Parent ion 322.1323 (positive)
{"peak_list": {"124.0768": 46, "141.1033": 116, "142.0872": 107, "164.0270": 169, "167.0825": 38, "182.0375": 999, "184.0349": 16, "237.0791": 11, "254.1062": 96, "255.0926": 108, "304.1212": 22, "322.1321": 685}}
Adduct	[M+H]+
Neutral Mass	321.1244
Formula	C16H20ClN3O2
Precursor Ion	C16H21ClN3O2+
Fragments	254.1062 C12H17ClN3O+, 182.0375 C9H9ClNO+, 164.0270 C9H7ClN+, 141.1033 C7H13N2O+, 124.0768 C7H10NO+
Groups	amide; aniline nitrogen; benzene ring; aryl chloride
Smiles	CCNc1ccc(Cl)cc1C(=O)N1CC(NC(=O)C2CC2)C1
Instrument	Bruker timsTOF Pro 2
Collision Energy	20 eV
Ccs	171.5
